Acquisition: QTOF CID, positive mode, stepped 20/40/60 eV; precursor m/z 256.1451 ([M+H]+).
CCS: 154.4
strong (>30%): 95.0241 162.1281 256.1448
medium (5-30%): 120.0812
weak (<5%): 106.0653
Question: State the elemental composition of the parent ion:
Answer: C15H18N3O+
Question: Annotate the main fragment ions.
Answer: 162.1281 C11H16N+; 120.0812 C8H10N+; 95.0241 C4H3N2O+
Question: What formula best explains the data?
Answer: C15H17N3O
Question: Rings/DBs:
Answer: 9
Question: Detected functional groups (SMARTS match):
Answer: amide; benzene ring; pyrazole
Question: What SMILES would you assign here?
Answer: c1c[nH]nc1C(=O)N1CCCC(C)c2ccccc21
Question: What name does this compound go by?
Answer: 5-methyl-1-(1H-pyrazole-3-carbonyl)-2,3,4,5-tetrahydro-1H-1-benzazepine
